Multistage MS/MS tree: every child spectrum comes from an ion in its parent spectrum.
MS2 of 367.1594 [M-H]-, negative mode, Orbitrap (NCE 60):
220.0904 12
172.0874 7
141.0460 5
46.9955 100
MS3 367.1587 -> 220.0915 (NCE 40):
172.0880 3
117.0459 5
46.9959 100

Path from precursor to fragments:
C20H23N4OS- -(C9H9NO)-> C11H14N3S-
Q: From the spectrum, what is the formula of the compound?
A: C20H24N4OS
Q: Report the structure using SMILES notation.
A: c12ccccc1[nH]c(C(CCSC)NC(=O)NCCc1ccccc1)n2
